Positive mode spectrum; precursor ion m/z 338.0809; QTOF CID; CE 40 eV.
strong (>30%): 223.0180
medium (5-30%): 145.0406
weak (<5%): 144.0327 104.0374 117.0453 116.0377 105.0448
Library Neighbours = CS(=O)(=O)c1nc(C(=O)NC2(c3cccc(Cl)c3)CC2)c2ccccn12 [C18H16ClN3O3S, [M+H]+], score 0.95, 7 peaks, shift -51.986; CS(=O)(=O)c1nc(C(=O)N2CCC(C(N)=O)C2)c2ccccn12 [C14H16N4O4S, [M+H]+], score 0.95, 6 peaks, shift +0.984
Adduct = [M+H]+
Formula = C14H15N3O5S
Smiles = C1CC(C(=O)O)N(C(=O)c2nc(S(C)(=O)=O)n3ccccc23)C1
